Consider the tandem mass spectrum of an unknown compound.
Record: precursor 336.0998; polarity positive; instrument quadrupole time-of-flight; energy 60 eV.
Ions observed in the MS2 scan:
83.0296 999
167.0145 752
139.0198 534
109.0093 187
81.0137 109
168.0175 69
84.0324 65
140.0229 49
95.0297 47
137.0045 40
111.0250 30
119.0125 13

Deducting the [M+H]+ adduct from the precursor gives 336.0998 - 1.0073 = 335.0925 Da.
Searched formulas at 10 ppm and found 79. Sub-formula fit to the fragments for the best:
C12H15F2N3O6 -1.1 ppm, 100%
C15H14FN3O5 +2.3 ppm, 100%
C10H15ClFN7O3 +4.9 ppm, 100%
C13H11F2N7O2 -5.1 ppm, 100%
C9H15FN7O4P +5.4 ppm, 100%
Although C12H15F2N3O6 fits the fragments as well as C15H14FN3O5 does, the formula is C15H14FN3O5 (+2.3 ppm, RDBE 10).
Product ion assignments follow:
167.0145 C8H4FO3+, loss of C7H11N3O2
139.0198 C7H4FO2+, loss of C8H11N3O3
137.0045 C7H2FO2+, loss of C8H13N3O3
109.0093 C6H2FO+, loss of C9H13N3O4
95.0297 C6H4F+, loss of C9H11N3O5
83.0296 C5H4F+, loss of C10H11N3O5
81.0137 C5H2F+, loss of C10H13N3O5
Which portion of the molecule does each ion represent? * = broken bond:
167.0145 *C(=O)c1c(F)ccc2c1OCO2
139.0198 *c1c(F)ccc2c1OCO2
137.0045 *c1c(F)ccc2c1OCO2
Conclusion: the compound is Cc1nnc(C2CN(C(=O)c3c(F)ccc4c3OCO4)CCO2)o1, formula C15H14FN3O5.
